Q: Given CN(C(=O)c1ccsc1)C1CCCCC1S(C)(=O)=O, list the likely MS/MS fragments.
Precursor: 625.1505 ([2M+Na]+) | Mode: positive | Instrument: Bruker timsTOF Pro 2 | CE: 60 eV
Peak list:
abundant:
324.070
less abundant:
222.094,110.991
low abundance:
244.080
Collision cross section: 235.0
